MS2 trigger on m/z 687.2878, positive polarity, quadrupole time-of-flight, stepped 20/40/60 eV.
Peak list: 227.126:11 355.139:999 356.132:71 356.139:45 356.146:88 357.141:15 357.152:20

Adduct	[2M+Na]+
Neutral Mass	332.1485
Formula	C16H20N4O4
Groups	amide; morpholine; furan
Smiles	Cc1occc1C(=O)N1CCOC(CNc2nccn(C)c2=O)C1
